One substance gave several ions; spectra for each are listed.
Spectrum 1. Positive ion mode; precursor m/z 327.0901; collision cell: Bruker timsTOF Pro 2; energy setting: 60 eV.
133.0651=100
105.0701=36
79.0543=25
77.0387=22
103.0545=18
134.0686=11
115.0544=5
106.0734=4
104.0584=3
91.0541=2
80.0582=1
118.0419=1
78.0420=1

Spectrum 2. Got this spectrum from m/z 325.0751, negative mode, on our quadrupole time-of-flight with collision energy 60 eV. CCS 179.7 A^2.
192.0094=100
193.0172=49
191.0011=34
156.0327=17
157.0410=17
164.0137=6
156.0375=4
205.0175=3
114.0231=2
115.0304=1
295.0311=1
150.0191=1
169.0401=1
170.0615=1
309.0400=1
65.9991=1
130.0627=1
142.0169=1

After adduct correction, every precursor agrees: 326.0828 from 327.0901 as [M+H]+; 326.0824 from 325.0751 as [M-H]-.
formula	C18H15ClN2O2
fragments	from the [M+H]+ precursor, 133.0651 C9H9O+, 105.0701 C8H9+, 103.0545 C8H7+, 79.0543 C6H7+, 77.0387 C6H5+
smiles	O=c1[nH]c(CCc2ccc3c(c2)CCO3)nc2ccc(Cl)cc12
